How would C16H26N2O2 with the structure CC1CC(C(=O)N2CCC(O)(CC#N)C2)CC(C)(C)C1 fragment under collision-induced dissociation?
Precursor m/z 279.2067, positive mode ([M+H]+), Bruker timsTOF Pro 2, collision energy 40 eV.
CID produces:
69.0698, 100 "C5H9+"
83.0857, 74 "C6H11+"
109.0764, 40 "C6H9N2+"
110.0602, 12 "C6H8NO+"
125.1328, 20 "C9H17+"
127.0868, 33 "C6H11N2O+"
261.1965, 39 "C16H25N2O+"
279.2067, 38 "C16H27N2O2+"
Ion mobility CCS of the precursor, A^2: 171.7
